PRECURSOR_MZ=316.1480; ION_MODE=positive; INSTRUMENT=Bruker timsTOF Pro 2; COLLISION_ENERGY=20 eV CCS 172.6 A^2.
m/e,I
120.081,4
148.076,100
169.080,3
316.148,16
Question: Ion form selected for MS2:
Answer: [M+H]+
Question: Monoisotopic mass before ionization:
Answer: 315.1405
Question: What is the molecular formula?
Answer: C17H21N3OS
Question: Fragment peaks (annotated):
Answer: 148.076 C9H10NO+, 120.081 C8H10N+
Question: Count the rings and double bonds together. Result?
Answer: 9
Question: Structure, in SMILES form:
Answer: O=C(CCCc1ccccn1)N1CCCCC1c1nccs1
Question: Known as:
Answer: 4-(pyridin-2-yl)-1-[2-(1,3-thiazol-2-yl)piperidin-1-yl]butan-1-one
